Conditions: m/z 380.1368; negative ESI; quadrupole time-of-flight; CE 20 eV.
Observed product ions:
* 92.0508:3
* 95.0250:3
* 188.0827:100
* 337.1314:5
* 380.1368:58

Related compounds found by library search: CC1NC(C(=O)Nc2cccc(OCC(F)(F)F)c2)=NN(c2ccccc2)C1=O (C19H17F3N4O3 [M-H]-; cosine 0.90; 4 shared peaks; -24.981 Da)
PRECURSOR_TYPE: [M-H]-
Which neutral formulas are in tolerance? C19H19N5O4 (+1.0 ppm), C18H24ClN3O4 (-3.8 ppm), C17H24FN5S2 (-4.3 ppm); 97 CHNOPSFCl formulas within 10 ppm
MolecularFormula: C19H19N5O4
Fragment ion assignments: 337.1314 C18H17N4O3-; 188.0827 C10H10N3O-; 95.0250 C4H3N2O-
Substructures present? amide, lactam, benzene ring
Translate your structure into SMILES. CC1NC(C(=O)Nc2cccc(OCC(N)=O)c2)=NN(c2ccccc2)C1=O
